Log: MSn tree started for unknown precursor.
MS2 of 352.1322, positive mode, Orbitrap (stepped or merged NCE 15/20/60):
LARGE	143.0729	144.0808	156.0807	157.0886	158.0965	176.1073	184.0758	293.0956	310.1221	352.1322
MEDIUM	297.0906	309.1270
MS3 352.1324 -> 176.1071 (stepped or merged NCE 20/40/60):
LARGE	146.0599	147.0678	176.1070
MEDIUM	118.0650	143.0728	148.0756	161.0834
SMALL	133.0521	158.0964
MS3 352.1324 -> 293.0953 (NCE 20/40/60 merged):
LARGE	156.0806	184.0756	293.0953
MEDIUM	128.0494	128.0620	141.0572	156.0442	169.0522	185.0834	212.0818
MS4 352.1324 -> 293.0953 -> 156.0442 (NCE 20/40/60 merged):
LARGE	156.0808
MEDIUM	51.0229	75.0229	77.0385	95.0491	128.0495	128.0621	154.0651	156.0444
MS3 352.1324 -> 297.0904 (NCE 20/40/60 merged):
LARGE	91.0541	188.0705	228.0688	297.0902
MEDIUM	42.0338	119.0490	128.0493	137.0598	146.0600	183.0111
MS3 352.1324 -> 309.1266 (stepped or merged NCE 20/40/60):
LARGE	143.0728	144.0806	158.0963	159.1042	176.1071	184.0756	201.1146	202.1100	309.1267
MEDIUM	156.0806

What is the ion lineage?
C16H22N3O4S+ -(C2H5NO)-> C14H17N2O3S+
C16H22N3O4S+ -(C3H5N)-> C13H17N2O4S+
C16H22N3O4S+ -(CHNO)-> C15H21N2O3S+
Q: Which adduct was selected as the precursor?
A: [M+H]+
Q: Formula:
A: C16H21N3O4S
Q: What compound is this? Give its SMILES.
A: c1(CC)noc(NC(C)=O)c1-c1ccc(C)c(S(=O)(=O)NCC)c1
Q: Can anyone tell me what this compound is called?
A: N-{3-ETHYL-4-[3-(ETHYLSULFAMOYL)-4-METHYLPHENYL]-1,2-OXAZOL-5-YL}ACETAMIDE
